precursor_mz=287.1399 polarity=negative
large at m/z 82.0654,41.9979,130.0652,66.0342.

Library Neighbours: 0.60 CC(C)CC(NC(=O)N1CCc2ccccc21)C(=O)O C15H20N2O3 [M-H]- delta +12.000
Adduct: [M-H]-
Neutral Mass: 288.1474
Candidate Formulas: C16H20N2O3 (-0.7 ppm), C13H24ClF3O (+1.4 ppm), C8H22ClFN6O2 (-1.7 ppm), C9H20N8OS (-3.1 ppm), C13H21FN2O4 (-4.7 ppm); 13 CHNOPSFCl formulas within 5 ppm
Formula: C16H20N2O3
Precursor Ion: C16H19N2O3-
Fragments: 41.9979 CNO-
Rdbe: 8
Class: Organic acids and derivatives / Carboxylic acids and derivatives
Groups: carboxylic acid; amide; benzene ring; indole
Smiles: CC(C)CC(NC(=O)c1ccc2ccn(C)c2c1)C(=O)O
Instrument: Orbitrap ID-X
Collision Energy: 60% (normalized)
